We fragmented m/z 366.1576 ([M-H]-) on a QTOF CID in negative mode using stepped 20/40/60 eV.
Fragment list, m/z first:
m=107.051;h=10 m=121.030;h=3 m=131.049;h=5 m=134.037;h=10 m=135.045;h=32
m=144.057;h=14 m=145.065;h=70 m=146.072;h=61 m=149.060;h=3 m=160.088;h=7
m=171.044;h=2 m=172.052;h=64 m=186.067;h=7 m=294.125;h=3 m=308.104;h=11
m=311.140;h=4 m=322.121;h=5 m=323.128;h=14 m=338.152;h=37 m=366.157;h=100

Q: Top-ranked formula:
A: C19H21N5O3
Q: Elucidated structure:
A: COc1ccc(CCC(=O)Nc2cc(-n3cnnn3)ccc2C)cc1OC
Q: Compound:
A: 3-(3,4-dimethoxyphenyl)-N-[2-methyl-5-(1H-1,2,3,4-tetrazol-1-yl)phenyl]propanamide
